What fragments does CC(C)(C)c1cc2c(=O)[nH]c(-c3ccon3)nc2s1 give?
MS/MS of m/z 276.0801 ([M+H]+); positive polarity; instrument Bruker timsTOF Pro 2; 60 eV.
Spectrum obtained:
peak_mz,norm. int.
104.050,30
110.019,35
122.006,46
136.023,59
137.030,44
147.002,52
149.019,46
163.036,46
164.017,52
164.040,37
166.033,39
175.033,39
177.013,50
178.033,52
191.028,100
217.039,63
218.039,45
232.054,44
246.034,29
260.050,64
CCS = 160.6
